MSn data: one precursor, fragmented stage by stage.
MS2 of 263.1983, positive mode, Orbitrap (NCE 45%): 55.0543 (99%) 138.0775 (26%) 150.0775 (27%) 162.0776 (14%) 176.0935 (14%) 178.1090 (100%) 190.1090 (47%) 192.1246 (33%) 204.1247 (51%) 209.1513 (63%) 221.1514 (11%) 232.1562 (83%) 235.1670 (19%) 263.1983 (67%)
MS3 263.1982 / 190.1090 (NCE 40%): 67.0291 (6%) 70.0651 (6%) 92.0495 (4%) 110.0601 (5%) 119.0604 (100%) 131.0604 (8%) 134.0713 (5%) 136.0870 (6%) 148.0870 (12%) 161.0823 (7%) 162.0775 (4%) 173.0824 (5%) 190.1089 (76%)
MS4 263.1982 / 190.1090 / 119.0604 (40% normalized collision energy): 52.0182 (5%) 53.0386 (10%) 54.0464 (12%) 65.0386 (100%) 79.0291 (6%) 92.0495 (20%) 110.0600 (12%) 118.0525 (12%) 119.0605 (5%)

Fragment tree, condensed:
C13H23N6+, minus C4H11N gives C9H12N5+
Precursor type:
[M+H]+
Which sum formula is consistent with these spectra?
C13H22N6
SMILES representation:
CNC1CCN(c2cc(NCC3CC3)nc(N)n2)C1
Library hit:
Adriforant
